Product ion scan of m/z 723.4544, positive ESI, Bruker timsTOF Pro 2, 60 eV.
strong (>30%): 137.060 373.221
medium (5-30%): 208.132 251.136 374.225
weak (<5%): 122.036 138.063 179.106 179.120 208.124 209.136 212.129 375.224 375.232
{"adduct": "[2M+Na]+", "formula": "C18H30N4O3", "smiles": "Cc1c(C(C)NC(=O)N(CC2CCCO2)CC2CCCO2)cnn1C"}
